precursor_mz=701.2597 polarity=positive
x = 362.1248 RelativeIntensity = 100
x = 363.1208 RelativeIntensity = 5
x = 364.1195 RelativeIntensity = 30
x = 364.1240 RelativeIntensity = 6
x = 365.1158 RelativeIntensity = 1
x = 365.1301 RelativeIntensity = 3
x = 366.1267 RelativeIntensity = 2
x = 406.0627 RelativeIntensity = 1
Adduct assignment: [2M+Na]+
Monoisotopic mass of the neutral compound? 339.1350
Identify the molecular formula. C16H22ClN3O3
MS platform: Bruker timsTOF Pro 2
Which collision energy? 20 eV
Collision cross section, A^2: 253.9
